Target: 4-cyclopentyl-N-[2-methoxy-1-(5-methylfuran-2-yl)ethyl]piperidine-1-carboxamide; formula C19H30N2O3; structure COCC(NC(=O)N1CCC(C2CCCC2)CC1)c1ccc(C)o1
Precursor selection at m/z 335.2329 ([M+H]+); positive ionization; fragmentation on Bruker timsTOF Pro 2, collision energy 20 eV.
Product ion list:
{"MZ": [335.233,303.207,253.191,197.165,180.139,139.076,109.065,107.049,97.065], "RelativeIntensity": [2,2,44,24,72,100,10,3,3], "assignment": ["C19H31N2O3+","C18H27N2O2+","C14H25N2O2+","C11H21N2O+","C11H18NO+","C8H11O2+","C7H9O+","C7H7O+","C6H9O+"]}
Ion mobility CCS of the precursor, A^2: 189.7
